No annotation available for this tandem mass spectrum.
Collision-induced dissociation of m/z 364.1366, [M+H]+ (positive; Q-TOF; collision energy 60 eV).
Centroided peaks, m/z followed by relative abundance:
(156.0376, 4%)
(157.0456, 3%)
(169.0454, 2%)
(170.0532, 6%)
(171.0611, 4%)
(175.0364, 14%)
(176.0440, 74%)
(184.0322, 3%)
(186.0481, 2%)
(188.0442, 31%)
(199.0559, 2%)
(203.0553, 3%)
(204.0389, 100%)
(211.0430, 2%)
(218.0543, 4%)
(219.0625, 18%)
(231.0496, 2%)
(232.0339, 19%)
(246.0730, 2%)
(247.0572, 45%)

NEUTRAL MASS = 363.1282
PRECURSOR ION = C19H20F2NO4+
FRAGMENTS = 247.0572 C14H9F2O2+; 204.0389 C12H6F2O+; 176.0440 C11H6F2+
FORMULA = C19H19F2NO4
RDBE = 10
GROUPS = amide, alcohol, methoxy, benzene ring, aryl fluoride
SMILES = COc1ccc(-c2ccc(C(=O)NC3(CO)CCOC3)c(F)c2)c(F)c1
